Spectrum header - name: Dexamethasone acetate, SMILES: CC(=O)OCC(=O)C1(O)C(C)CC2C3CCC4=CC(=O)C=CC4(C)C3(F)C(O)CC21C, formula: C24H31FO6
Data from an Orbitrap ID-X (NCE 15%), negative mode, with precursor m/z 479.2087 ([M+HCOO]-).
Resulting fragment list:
w <5%: m/z 101.024 [C4H5O3-], 403.191 [C23H28FO5-], 415.191 [C24H28FO5-]
m 5-30%: m/z 44.998 [CHO2-], 353.174 [C22H25O4-], 361.180 [C24H25O3-], 373.180, 391.191, 413.195 [C24H29O6-], 479.207
s >30%: m/z 59.013 [C2H3O2-], 433.201 [C24H30FO6-]
